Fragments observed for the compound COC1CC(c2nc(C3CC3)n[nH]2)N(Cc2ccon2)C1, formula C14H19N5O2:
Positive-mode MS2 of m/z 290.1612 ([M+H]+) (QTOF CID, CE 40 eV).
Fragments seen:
80.050 18 C5H6N+
86.061 3 C4H8NO+
94.066 5 C6H8N+
110.072 10 C5H8N3+
120.069 6 C7H8N2+
121.077 7 C7H9N2+
136.088 7 C7H10N3+
149.072 100 C8H9N2O+
160.088 11 C9H10N3+
181.098 34 C9H13N2O2+
189.114 4 C10H13N4+
221.140 7 C11H17N4O+
